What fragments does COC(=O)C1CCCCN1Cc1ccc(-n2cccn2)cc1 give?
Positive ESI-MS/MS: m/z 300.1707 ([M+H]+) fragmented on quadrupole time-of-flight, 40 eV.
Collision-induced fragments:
**strong, >30%** 157.077 [C10H9N2+]
**medium, 5-30%** 128.062 [C10H8+] / 130.065 [C9H8N+]
**weak, <5%** 103.054 [C8H7+] / 127.055 [C10H7+]
Ion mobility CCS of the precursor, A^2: 172.6
